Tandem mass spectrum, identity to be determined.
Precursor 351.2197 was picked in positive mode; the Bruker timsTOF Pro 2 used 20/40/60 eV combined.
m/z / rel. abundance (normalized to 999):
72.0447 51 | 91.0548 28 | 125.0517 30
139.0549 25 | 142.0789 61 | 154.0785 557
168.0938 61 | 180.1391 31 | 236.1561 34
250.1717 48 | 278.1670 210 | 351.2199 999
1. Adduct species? [M+H]+
2. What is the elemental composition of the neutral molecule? C18H27FN4O2
3. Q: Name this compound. (2R,5S)-5-[1-(6-ethyl-5-fluoropyrimidin-4-yl)piperidin-4-yl]-N,N-dimethyloxolane-2-carboxamide
4. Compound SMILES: C1CC(C2CCN(c3ncnc(CC)c3F)CC2)OC1C(=O)N(C)C
